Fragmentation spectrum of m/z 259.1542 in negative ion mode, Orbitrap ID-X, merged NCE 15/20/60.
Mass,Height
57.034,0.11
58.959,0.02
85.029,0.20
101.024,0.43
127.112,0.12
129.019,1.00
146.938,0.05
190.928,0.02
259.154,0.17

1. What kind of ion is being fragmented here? [M-H]-
2. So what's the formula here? C13H24O5
3. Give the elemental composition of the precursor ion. C13H23O5-
4. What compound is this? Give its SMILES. CCCCCCCCOC(=O)C(O)CCC(=O)O
